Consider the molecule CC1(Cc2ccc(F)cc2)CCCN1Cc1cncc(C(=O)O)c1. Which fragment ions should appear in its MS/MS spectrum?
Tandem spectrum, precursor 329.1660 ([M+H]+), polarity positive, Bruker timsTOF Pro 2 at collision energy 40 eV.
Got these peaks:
mz,intensity,formula
80.0499,23,C5H6N+
81.0705,30,C6H9+
108.0443,70,C6H6NO+
109.0458,999,C7H6F+
123.0615,97,C8H8F+
135.0604,87,C9H8F+
136.0405,254,C7H6NO2+
153.0676,42,C7H9N2O2+
